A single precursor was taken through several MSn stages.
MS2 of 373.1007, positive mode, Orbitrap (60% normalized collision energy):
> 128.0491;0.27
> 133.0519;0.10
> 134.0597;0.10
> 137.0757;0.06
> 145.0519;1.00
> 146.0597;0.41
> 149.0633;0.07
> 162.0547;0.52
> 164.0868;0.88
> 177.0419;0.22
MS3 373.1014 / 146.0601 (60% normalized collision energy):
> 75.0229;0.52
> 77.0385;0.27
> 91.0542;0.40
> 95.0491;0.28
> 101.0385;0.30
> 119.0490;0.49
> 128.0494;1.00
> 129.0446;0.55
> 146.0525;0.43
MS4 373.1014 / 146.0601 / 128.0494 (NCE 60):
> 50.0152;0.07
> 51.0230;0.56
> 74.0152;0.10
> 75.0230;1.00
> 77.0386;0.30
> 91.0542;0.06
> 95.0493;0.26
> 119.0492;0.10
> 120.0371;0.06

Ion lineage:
C19H18FN2O3S+, minus C10H10FNO2S gives C9H8NO+, minus H2O gives C9H6N+
ADDUCT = [M+H]+
FORMULA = C19H17FN2O3S
SMILES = Cc1cc(F)cc2c1CN(S(=O)(=O)c1ccc3[nH]c(=O)ccc3c1)CC2
